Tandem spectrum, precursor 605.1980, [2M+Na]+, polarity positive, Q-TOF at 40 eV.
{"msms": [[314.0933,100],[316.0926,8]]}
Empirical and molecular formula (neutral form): C14H17N3O2S. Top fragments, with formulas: 314.0933 C14H17N3NaO2S+. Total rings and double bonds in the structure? 8.
